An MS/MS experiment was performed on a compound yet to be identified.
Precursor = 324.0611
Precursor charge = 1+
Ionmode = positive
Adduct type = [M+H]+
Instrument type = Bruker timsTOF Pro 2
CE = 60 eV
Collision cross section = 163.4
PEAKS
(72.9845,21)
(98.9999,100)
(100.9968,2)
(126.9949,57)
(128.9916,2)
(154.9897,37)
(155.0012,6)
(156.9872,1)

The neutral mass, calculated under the [M+H]+ assumption, is 324.0611 - 1.0073 = 323.0538 Da.
Accurate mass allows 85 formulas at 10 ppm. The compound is C13H13ClF3NO3 (+0.7 ppm, 6 rings plus double bonds).
Fragment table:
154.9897 C7H4ClO2+, loss of C6H10F3NO
126.9949 C6H4ClO+, loss of C7H10F3NO2
98.9999 C5H4Cl+, loss of C8H10F3NO3
Interpreted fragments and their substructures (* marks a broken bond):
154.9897 *C(=O)c1cc(O)ccc1Cl
126.9949 *c1cc(O)ccc1Cl
Record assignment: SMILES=O=C(c1cc(O)ccc1Cl)N1CCCC(O)(C(F)(F)F)C1; formula=C13H13ClF3NO3
